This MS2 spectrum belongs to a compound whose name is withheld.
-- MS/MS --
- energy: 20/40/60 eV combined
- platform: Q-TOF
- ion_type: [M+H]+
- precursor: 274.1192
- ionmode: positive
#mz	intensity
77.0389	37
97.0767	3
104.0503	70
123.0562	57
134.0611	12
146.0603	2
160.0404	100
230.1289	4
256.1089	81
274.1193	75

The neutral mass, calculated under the [M+H]+ assumption, is 274.1192 - 1.0073 = 273.1119 Da.
How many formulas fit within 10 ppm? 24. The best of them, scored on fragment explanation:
C6H17ClFN7O2 +1.1 ppm, 73%
C14H15N3O3 +2.1 ppm, 100%
C9H16ClN7O +5.3 ppm, 98%
C8H16N7O2P +5.9 ppm, 100%
Equal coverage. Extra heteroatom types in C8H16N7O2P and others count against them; C14H15N3O3 stands (+2.1 ppm, RDBE 9).
Fragment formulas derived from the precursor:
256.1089 C14H14N3O2+, loss of water (H2O)
160.0404 C9H6NO2+, loss of C5H10N2O
123.0562 C6H7N2O+, loss of C8H9NO2
104.0503 C7H6N+, loss of C7H10N2O3
77.0389 C6H5+, loss of C8H11N3O3; phenyl
Cleaved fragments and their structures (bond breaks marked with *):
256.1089 *C(=O)c1cc(C)ccc1NC(=O)c1cc(C)nn1C
160.0404 *C(=O)Nc1ccc(C)cc1C(*)=O
123.0562 *C(=O)c1cc(C)nn1C
104.0503 *Nc1ccc(C)cc1*
In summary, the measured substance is Cc1ccc(NC(=O)c2cc(C)nn2C)c(C(=O)O)c1, of composition C14H15N3O3.
